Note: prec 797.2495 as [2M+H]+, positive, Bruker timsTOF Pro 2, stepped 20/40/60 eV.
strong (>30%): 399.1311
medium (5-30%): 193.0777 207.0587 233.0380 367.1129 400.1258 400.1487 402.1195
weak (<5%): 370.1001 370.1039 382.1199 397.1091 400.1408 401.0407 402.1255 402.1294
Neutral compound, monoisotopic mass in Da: 398.1213
Which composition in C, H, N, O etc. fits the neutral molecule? C20H19FN4O2S
Inferred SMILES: Cc1c(C(=O)Nc2ccc3c(c2F)CCNC3)sc2nc3n(c(=O)c12)CCC3
